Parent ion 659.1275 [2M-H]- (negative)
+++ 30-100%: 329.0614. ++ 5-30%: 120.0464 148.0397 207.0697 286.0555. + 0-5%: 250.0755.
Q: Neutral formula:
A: C16H14N2O4S
Q: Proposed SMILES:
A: CS(=O)(=O)c1ccc(-c2noc(Cc3cccc(O)c3)n2)cc1
Q: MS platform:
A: Bruker timsTOF Pro 2
Q: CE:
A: stepped 20/40/60 eV
Q: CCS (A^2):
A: 235.7
